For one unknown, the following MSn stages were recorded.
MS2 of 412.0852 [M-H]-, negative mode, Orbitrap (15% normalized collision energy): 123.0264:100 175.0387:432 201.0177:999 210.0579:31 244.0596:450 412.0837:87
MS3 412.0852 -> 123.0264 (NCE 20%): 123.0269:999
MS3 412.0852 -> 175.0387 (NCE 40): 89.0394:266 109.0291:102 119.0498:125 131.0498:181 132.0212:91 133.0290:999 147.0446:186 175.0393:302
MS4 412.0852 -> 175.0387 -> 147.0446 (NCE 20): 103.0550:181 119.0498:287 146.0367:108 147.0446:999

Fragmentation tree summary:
C21H18NO6S- -(C14H11NO6)-> C7H7S-
1. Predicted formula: C21H19NO6S
2. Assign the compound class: Carboxylic acids and derivatives
3. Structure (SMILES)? c1cccc(CSCC(NC(=O)Cc2cc(=O)oc3cc(O)ccc23)C(=O)O)c1
4. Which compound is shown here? EiM07-29661
